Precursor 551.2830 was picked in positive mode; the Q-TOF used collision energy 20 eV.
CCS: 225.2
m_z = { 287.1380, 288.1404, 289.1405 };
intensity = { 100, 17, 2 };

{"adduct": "[2M+Na]+", "formula": "C14H20N2O3"}
